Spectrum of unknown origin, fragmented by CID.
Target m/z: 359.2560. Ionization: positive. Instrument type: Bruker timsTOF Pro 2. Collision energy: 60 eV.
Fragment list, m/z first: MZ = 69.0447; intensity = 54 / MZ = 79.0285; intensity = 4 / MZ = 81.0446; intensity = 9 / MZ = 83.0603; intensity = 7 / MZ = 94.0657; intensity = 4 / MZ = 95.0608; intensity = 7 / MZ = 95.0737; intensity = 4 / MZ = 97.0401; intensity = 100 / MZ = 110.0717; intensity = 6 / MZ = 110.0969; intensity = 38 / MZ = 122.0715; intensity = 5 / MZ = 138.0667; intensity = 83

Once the [M+H]+ adduct is accounted for, M = 359.2560 - 1.0073 = 358.2487 Da.
Mass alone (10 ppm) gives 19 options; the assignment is C19H30N6O, error +1.7 ppm, RDBE 8.
Product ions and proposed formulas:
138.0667 C6H8N3O+, loss of C13H23N3
110.0969 C7H12N+, loss of C12H19N5O
97.0401 C4H5N2O+, loss of C15H26N4
81.0446 C4H5N2+, loss of C15H26N4O
69.0447 C3H5N2+, loss of C16H26N4O
Output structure c1(C2C(CN(C)c3nccnc3OC(C)C)CCCN2C)cncn1C, formula C19H30N6O.
